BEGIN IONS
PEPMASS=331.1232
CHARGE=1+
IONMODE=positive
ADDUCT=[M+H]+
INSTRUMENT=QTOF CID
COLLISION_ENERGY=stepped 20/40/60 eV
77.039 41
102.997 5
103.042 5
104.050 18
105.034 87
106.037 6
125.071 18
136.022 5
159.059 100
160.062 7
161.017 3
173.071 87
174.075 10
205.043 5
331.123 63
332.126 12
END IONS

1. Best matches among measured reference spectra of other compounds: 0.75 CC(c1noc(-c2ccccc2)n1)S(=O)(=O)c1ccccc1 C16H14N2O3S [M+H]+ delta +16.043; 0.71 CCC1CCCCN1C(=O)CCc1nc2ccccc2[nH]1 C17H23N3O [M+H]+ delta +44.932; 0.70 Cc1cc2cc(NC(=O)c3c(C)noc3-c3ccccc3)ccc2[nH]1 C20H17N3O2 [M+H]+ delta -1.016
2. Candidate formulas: C24H14N2 (+0.7 ppm), C16H18N4O2S (+2.7 ppm), C15H23ClN2O2S (-2.9 ppm), C12H23FO7S (+3.2 ppm), C18H16F2N2O2 (-6.2 ppm); 69 CHNOPSFCl formulas within 10 ppm
3. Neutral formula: C16H18N4O2S
4. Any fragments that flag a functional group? 77.039 = phenyl
5. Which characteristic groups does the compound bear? thioether, benzene ring
6. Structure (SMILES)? CC(Sc1nnc(C(C)(C)C)o1)c1noc(-c2ccccc2)n1
